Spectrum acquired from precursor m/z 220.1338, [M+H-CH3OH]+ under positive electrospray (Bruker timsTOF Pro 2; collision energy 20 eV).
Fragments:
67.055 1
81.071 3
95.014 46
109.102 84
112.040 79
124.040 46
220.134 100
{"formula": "C14H21NO3", "smiles": "COC1(CNC(=O)c2ccco2)CCC(C)CC1"}
